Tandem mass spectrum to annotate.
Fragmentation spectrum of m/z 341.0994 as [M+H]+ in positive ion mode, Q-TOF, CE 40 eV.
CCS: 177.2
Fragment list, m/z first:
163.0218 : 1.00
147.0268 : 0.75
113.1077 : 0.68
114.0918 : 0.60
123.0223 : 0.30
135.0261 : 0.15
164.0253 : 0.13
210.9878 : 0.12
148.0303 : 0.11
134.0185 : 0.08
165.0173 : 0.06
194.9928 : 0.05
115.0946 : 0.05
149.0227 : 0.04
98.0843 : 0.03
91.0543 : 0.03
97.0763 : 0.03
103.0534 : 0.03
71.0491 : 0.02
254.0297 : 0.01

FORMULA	C15H20N2O3S2
GROUPS	amide; sulfonamide; benzene ring; thiophene
NAME	2-methyl-N-[2-(2-methyl-1-benzothiophene-3-sulfonamido)ethyl]propanamide
SMILES	Cc1sc2ccccc2c1S(=O)(=O)NCCNC(=O)C(C)C
